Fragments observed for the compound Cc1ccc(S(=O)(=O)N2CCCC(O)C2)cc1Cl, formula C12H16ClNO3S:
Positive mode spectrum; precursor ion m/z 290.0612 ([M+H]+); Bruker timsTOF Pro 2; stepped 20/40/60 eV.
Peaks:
peak_mz = { 290.0621,272.0516,218.0045,188.9779,153.0222,125.0160,99.0003,89.0393 };
I = { 5,70,11,33,8,100,15,24 };
